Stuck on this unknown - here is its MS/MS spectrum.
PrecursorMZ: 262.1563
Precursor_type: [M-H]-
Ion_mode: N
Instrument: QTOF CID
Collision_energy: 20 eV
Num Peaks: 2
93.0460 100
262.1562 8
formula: C14H21N3O2
smiles: CCOC1CC(NC(=O)Nc2cccnc2)C1(C)C
